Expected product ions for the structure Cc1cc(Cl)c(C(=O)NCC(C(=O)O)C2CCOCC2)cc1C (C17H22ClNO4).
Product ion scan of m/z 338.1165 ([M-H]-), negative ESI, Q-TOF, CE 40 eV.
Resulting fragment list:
over 30% | 143.073 [C7H11O3-],182.040 [C9H9ClNO-]
5 to 30% | 155.074,338.116 [C17H21ClNO4-]
up to 5% | 125.060 [C7H9O2-]
